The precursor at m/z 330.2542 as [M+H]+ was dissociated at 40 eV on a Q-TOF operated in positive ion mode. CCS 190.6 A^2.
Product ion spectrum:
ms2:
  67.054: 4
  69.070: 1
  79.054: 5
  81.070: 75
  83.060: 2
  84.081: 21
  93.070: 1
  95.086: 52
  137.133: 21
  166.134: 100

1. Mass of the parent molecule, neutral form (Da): 329.2467
2. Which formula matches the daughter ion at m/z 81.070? C6H9+
3. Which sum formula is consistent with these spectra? C20H31N3O
4. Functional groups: amide, piperidine, pyrazole
5. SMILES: Cn1nccc1C1CCN(C(=O)C2CCC3CCCCC3C2)CC1
6. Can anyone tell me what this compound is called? 1-(decahydronaphthalene-2-carbonyl)-4-(1-methyl-1H-pyrazol-5-yl)piperidine
